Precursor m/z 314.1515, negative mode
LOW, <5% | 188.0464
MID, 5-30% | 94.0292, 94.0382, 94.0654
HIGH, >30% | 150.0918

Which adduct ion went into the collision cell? [M-H]-
Formula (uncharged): C17H21N3O3
What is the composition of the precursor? C17H20N3O3-
Tentative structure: Cc1cc(CNC(=O)c2noc3c2CC(C)(C)CC3)cc(=O)[nH]1
MS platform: Bruker timsTOF Pro 2
Energy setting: 60 eV
CCS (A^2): 171.9
